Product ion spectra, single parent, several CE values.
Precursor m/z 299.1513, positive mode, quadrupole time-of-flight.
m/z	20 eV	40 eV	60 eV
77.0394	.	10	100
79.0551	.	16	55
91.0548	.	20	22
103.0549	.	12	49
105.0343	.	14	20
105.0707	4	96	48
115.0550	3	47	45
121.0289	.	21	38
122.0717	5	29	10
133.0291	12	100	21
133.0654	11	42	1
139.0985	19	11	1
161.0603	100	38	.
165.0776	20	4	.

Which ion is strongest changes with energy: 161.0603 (C10H9O2+) at the low end, 77.0394 (C6H5+) at the high end.
Adduct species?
[M+H]+
What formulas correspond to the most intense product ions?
165.0776 C7H9N4O+; 161.0603 C10H9O2+; 139.0985 C6H11N4+; 133.0654 C9H9O+; 133.0291 C8H5O2+; 122.0717 C6H8N3+; 121.0289 C7H5O2+; 115.0550 C9H7+
State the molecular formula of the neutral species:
C16H18N4O2
Structure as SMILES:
c1nnc(C2CCN(C(=O)c3ccccc3OCC=C)C2)[nH]1
